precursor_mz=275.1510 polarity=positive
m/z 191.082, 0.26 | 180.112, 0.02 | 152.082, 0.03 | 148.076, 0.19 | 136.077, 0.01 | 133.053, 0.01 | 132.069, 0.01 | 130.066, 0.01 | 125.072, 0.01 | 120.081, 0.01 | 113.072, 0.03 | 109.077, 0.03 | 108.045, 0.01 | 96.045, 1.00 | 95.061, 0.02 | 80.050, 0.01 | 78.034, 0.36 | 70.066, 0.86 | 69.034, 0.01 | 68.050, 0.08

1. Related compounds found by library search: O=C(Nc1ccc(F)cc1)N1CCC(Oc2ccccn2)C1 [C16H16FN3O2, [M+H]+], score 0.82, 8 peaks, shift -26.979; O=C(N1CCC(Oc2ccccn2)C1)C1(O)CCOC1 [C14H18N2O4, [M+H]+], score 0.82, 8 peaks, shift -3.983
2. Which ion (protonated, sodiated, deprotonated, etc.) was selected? [M+H]+
3. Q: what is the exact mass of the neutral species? 274.1430
4. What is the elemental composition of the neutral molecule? C14H18N4O2
5. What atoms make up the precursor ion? C14H19N4O2+
6. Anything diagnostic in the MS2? 70.066 = pyrrolinium (proline/pyrrolidine immonium)
7. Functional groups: nitrile, urea, pyridine, pyrrolidine
8. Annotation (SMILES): c1cccnc1OC1CCN(C(=O)NCC(C)C#N)C1
9. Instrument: Bruker timsTOF Pro 2
10. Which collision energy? 40 eV
11. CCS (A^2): 156.6
